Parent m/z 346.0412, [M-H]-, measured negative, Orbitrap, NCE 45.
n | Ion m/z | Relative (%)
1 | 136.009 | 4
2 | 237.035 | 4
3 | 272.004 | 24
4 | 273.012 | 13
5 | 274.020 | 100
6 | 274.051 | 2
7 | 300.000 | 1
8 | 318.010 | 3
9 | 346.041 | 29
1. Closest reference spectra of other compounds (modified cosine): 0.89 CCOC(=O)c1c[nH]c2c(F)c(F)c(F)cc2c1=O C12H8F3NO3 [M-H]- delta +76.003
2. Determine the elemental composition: C16H14ClN3O2S
3. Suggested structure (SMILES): CCOC(=O)c1sc2ncnc(Nc3ccc(Cl)cc3)c2c1C
4. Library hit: ethyl 4-(4-chloroanilino)-5-methylthieno[2,3-d]pyrimidine-6-carboxylate
